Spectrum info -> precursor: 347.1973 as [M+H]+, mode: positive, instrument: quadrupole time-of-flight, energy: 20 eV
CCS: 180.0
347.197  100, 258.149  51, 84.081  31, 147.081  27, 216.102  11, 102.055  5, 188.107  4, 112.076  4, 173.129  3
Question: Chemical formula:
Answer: C19H26N2O4
Question: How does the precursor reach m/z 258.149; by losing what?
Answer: C3H7NO2
Question: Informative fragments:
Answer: 84.081 = tetrahydropyridinium (piperidine type)
Question: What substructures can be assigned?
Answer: carboxylic acid; amide; tertiary amine; benzene ring; piperidine
Question: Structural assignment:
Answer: O=C(O)CN(C)C1CCN(C(=O)C2COc3cc(C)c(C)cc32)CC1
